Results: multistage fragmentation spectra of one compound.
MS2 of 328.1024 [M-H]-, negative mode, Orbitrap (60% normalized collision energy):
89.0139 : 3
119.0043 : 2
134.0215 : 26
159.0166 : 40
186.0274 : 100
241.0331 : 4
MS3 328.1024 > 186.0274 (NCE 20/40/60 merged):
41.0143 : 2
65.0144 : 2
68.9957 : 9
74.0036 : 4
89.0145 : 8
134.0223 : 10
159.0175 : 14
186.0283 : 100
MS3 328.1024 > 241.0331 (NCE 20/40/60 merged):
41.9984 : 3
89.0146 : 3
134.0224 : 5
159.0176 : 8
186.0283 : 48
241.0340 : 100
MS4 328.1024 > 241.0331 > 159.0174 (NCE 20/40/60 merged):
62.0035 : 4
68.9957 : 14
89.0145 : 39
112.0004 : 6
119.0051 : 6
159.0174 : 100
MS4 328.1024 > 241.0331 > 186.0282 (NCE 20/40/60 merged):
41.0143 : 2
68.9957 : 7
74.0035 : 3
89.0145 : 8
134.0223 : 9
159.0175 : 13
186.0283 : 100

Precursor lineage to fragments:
C13H13F3N5O2- -(C6H10N2O2)-> C7H3F3N3-
1. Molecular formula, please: C13H14F3N5O2
2. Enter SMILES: C(=O)(NCc1nnc2cc(C(F)(F)F)ccn12)N1CCOCC1
